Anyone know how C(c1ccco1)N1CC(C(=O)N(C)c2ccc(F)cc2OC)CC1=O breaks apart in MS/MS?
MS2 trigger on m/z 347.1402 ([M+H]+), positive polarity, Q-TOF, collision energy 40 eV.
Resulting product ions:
MZ	RelativeIntensity [%]	ion
67.0180	3.7	C4H3O+
79.0537	3.3	C6H7+
81.0332	100.0	C5H5O+
110.0634	4.2
156.0816	20.1	C8H11FNO+
162.0701	17.4	C10H9FN+
163.0821	3.6
167.0376	5.5	C8H6FNO2+
182.0562	3.9
182.0622	5.9	C9H9FNO2+
191.0735	4.6
191.0785	4.7
222.0876	4.9
222.0943	17.2	C12H13FNO2+
250.0870	79.8	C13H13FNO3+
251.0863	3.6
